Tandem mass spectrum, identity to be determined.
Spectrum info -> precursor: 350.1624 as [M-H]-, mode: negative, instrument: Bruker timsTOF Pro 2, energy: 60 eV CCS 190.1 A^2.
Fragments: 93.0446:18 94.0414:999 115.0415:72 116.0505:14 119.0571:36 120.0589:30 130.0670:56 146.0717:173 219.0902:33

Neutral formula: C19H21N5O2
Structure, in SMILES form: Cn1ccc2c(C(=O)NC3CCOCC3Nc3ccncn3)cccc21
